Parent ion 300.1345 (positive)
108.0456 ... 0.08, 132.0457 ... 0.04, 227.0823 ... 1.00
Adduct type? [M+H]+. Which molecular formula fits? C16H17N3O3. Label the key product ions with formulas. 227.0823 C13H11N2O2+, 132.0457 C8H6NO+, 108.0456 C6H6NO+. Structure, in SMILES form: CC(=O)N(C)Cc1ccccc1NC(=O)c1cccnc1O. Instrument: Bruker timsTOF Pro 2. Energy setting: 20 eV. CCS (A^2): 167.2.
